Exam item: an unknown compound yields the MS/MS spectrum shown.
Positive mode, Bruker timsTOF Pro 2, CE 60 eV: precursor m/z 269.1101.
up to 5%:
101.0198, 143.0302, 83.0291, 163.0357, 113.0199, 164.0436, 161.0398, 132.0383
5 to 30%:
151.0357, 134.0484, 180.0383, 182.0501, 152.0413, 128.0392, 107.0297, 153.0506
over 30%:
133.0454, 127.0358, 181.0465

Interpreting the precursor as [M+H]+ gives M = 269.1101 - 1.0073, i.e. 268.1028 Da.
Within 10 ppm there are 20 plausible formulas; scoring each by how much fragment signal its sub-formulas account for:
C13H14F2N2O2 +1.8 ppm, 94%
C8H15ClF2N6 +5.0 ppm, 59%
C6H11F3N8O +7.6 ppm, 88%
Formula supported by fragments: C13H14F2N2O2, +1.8 ppm, RDBE 7.
Assigned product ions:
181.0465 C10H7F2O+, loss of C3H8N2O
180.0383 C10H6F2O+, loss of C3H9N2O
153.0506 C9H7F2+, loss of C4H8N2O2
151.0357 C9H5F2+, loss of C4H10N2O2
143.0302 C7H5F2O+, loss of C6H10N2O
127.0358 C7H5F2+, loss of C6H10N2O2
101.0198 C5H3F2+, loss of C8H12N2O2
Substructures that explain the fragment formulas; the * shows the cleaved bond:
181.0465 *C1CC(*)(C)Oc2c(F)cc(F)cc21
180.0383 *C1CC(*)(C)Oc2c(F)cc(F)cc21
Record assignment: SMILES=CCN1C(=O)NC2CC1(C)Oc1c(F)cc(F)cc12; formula=C13H14F2N2O2
